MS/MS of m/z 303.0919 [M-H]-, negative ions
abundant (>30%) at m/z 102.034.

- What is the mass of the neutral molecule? 304.0994
- Possible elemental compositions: C14H16N4O2S (-0.7 ppm), C14H22ClO3P (-1.1 ppm), C14H13F5N2 (-2.3 ppm), C9H19F3N4S2 (-3.8 ppm); 51 CHNOPSFCl formulas within 10 ppm
- Empirical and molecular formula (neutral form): C14H16N4O2S
- What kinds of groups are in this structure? nitrile; sulfonamide; benzene ring; pyrazole
- Suggested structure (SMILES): CC(C)CN(c1cn[nH]c1)S(=O)(=O)c1cccc(C#N)c1
- MS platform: Bruker timsTOF Pro 2
- CE: 60 eV
- Collision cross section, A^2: 178.9
